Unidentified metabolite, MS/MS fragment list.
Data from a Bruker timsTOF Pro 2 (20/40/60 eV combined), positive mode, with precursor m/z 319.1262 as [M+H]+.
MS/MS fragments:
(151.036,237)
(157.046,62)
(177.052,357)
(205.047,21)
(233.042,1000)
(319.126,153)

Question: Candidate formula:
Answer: C17H16F2N2O2
Question: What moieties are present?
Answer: amide, primary amine, benzene ring, pyrrolidine, aryl fluoride
Question: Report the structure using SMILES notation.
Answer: NC1CCN(C(=O)c2ccc(Oc3ccc(F)cc3F)cc2)C1
